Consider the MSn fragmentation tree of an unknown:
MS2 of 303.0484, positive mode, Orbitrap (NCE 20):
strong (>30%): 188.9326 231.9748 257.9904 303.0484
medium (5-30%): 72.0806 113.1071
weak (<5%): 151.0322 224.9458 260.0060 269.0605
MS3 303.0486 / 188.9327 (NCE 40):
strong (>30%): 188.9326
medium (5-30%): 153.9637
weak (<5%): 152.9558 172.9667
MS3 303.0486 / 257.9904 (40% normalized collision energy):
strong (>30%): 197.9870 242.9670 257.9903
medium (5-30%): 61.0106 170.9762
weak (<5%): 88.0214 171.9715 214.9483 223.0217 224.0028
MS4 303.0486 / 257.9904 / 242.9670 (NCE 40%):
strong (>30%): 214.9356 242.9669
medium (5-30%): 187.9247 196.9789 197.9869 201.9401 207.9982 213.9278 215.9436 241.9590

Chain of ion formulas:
C13H17Cl2N2S+, minus C6H14N2 gives C7H3Cl2S+
C13H17Cl2N2S+, minus C2H7N gives C11H10Cl2NS+, minus CH3 gives C10H7Cl2NS+
{"adduct": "[M+H]+", "formula": "C13H16Cl2N2S", "smiles": "CCN1CCN(C(=S)c2ccc(Cl)c(Cl)c2)CC1"}
